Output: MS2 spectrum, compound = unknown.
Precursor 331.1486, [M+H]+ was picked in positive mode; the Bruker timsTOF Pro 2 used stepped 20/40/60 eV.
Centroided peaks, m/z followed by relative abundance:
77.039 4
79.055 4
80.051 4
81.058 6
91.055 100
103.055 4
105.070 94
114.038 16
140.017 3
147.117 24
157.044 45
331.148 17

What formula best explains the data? C18H22N2O2S. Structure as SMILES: s1c(C(N)=O)cc(NC(=O)C(c2ccccc2)C(C)CC)c1C.
